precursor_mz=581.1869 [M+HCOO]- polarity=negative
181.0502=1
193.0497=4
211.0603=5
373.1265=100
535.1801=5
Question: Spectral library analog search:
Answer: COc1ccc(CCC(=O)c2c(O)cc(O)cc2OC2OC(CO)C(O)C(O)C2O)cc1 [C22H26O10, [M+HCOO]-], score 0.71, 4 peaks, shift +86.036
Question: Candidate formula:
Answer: C26H32O12
Question: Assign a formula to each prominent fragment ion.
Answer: 535.1801 C26H31O12-; 373.1265 C20H21O7-; 211.0603 C10H11O5-; 193.0497 C10H9O4-
Question: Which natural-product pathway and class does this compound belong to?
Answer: Shikimates and Phenylpropanoids; Lignans; Furofuranoid lignans
Question: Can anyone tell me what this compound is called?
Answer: 8-Hydroxypinoresinol 4'-glucoside
Question: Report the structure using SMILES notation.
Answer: COc1cc(C2OCC3C(c4ccc(OC5OC(CO)C(O)C(O)C5O)c(OC)c4)OCC23O)ccc1O
Question: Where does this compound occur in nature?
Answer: Valeriana prionophylla, Eucommia ulmoides
Question: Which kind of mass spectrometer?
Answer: Orbitrap ID-X
Question: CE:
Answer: NCE 15
